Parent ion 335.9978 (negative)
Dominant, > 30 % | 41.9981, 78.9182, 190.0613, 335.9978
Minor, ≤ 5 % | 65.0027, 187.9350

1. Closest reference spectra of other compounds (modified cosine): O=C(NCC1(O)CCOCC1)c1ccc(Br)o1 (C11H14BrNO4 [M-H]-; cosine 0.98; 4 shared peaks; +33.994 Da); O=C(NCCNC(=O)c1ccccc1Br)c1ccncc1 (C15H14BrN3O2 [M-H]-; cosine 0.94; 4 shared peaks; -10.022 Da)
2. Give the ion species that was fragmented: [M-H]-
3. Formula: C13H12BrN3O3
4. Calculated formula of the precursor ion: C13H11BrN3O3-
5. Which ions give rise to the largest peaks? 190.0613 C9H8N3O2-, 78.9182 Br-, 41.9981 CNO-
6. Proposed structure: O=C(NCCNC(=O)c1ccc(Br)o1)c1cccnc1
7. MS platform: Orbitrap ID-X, MSn scans merged into one pseudo-MS2
8. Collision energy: stepped or merged NCE 20/30/40/60
